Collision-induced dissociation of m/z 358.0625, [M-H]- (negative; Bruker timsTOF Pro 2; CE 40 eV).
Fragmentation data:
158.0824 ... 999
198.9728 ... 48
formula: C16H19Cl2NO4
fragments: 198.9728 C9H5Cl2O-, 158.0824 C7H12NO3-
rdbe: 7
smiles: C1COCCC1N(CC(=O)O)C(=O)CCc1cccc(Cl)c1Cl
